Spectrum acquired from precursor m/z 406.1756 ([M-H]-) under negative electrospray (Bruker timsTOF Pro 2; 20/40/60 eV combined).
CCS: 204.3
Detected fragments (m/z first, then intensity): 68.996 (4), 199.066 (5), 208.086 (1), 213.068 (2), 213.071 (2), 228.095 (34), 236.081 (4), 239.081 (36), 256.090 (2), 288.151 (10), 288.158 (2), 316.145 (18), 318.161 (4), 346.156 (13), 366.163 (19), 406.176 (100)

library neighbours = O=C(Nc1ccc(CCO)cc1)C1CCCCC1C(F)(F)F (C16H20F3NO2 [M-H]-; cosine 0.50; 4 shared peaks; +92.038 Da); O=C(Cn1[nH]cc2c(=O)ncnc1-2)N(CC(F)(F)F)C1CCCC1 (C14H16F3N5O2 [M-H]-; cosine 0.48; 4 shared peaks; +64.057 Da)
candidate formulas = C21H24F3N3O2 (+2.0 ppm), C19H35ClNO2PS (+3.5 ppm), C16H33ClF2NO4P (+6.1 ppm); 107 CHNOPSFCl formulas within 10 ppm
formula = C21H24F3N3O2
fragments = 366.163 C21H21FN3O2-, 346.156 C21H20N3O2-, 288.151 C19H18N3-, 239.081 C12H10F3N2-, 199.066 C12H8FN2-
smiles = C1(C(=O)NCc2ccc(-n3nc(C)cc3C)cc2C(F)(F)F)CC12CCOCC2
